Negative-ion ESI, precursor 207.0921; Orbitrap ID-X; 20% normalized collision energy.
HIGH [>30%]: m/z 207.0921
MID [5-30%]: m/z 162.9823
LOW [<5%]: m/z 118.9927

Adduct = [M-H]-
Candidate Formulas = C6H16N4O2S (-0.1 ppm), C14H12N2 (-3.2 ppm)
Formula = C14H12N2
